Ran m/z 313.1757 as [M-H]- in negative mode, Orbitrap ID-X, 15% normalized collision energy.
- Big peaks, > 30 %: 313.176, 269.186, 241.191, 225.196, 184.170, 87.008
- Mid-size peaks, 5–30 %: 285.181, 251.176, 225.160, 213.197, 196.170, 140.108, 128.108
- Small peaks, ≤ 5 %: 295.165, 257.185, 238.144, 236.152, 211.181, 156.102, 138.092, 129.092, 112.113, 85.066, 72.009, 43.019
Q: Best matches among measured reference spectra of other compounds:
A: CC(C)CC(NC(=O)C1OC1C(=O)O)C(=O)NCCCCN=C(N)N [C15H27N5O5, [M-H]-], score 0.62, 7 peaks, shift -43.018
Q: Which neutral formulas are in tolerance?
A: C16H27FN2OS (+0.5 ppm), C18H31ClS (-1.7 ppm), C15H26N2O5 (-3.8 ppm); 12 CHNOPSFCl formulas within 5 ppm
Q: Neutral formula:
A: C15H26N2O5
Q: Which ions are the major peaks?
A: 269.186 C14H25N2O3-; 241.191 C13H25N2O2-; 225.196 C13H25N2O-; 184.170 C11H22NO-; 87.008 C3H3O3-
Q: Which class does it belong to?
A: Amino acids, peptides, and analogues
Q: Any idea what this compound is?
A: e-64c
Q: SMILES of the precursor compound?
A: CC(C)CCNC(=O)C(CC(C)C)NC(=O)C1OC1C(=O)O
